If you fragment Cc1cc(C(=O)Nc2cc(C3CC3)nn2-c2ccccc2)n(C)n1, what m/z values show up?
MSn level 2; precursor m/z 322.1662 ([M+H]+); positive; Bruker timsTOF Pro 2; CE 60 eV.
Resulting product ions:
  77.040[74]
  116.050[41]
  117.058[78]
  123.056[999]
  131.061[71]
  156.071[59]
  198.067[48]
  226.098[54]
